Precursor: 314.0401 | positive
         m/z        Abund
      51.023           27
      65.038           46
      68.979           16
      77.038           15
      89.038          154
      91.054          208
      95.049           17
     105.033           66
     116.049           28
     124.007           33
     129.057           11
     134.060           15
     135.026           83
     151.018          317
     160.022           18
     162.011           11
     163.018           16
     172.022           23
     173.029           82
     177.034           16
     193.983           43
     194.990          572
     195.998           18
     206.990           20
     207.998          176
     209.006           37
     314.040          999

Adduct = [M+H]+
Candidate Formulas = C17H12ClNOS (0.0 ppm), C11H11ClF3NO4 (-0.1 ppm), C9H14Cl2FN5S (-0.9 ppm), C7H12F5N3OS2 (-4.4 ppm); 35 CHNOPSFCl formulas within 5 ppm
Formula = C17H12ClNOS
Diagnostic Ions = 105.033 = benzoyl
Groups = ketone, thioether, benzene ring, pyridine, aryl chloride
Smiles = c12ccc(Cl)cc1nccc2SCC(=O)c1ccccc1
Instrument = Orbitrap ID-X, MSn scans merged into one pseudo-MS2
Collision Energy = merged NCE 20/40/45/60
